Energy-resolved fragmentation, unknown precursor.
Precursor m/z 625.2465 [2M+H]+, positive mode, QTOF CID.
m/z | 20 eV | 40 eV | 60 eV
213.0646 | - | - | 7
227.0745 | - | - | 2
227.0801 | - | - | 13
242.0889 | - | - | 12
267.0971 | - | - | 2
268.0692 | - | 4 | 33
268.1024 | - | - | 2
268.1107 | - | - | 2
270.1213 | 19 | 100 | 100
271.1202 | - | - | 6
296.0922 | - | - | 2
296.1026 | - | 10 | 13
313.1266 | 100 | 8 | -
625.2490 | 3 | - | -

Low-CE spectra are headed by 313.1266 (C14H16F3N4O+); high-CE spectra are headed by 270.1213 (C13H15F3N3+).
Formula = C14H15F3N4O
Smiles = N#Cc1ccc(N2CCCN(C(N)=O)CC2)cc1C(F)(F)F
